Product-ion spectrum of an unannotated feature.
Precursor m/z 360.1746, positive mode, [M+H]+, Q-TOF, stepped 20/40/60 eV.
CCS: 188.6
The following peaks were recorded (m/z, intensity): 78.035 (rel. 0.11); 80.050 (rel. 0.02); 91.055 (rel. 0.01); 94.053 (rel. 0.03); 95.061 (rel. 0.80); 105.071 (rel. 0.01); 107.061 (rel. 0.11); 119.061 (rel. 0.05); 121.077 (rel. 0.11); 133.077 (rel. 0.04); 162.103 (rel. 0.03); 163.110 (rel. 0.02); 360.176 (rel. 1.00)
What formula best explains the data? C19H25N3O2S
Inferred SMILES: CCC(C)c1ccc(S(=O)(=O)N2CCN(c3ccccn3)CC2)cc1
